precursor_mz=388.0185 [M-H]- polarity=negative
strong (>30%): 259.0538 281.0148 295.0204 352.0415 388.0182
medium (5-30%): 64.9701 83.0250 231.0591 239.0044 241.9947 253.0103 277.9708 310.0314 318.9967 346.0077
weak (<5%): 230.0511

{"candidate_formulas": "C13H12ClN3O9 (-1.1 ppm), C14H16ClN3O4S2 (-3.3 ppm), C25H8ClNO2 (+3.7 ppm), C16H9F5NO3P (+4.5 ppm); 99 CHNOPSFCl formulas within 5 ppm", "formula": "C14H16ClN3O4S2", "fragments": "352.0415 C14H14N3O4S2-, 346.0077 C12H13ClN3O3S2-, 318.9967 C11H12ClN2O3S2-, 231.0591 C12H11N2OS-, 64.9701 HO2S-", "neutral_losses": "ClH (hydrogen chloride) to 352.0415, C2H2O (ketene) to 346.0077", "class": "Benzene and substituted derivatives / Benzenesulfonamides", "smiles": "c1c(-c2sc(NC(C)=O)nc2C)ccc(Cl)c1S(=O)(=O)NCCO", "name": "PIK-93", "instrument": "Orbitrap ID-X", "collision_energy": "30% (normalized)"}
